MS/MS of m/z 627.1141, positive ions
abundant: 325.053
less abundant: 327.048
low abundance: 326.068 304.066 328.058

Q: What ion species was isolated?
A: [2M+Na]+
Q: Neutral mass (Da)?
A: 302.0622
Q: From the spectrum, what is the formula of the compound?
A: C16H12ClFN2O
Q: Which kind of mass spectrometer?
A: Bruker timsTOF Pro 2
Q: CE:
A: 60 eV
Q: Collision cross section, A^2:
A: 281.7
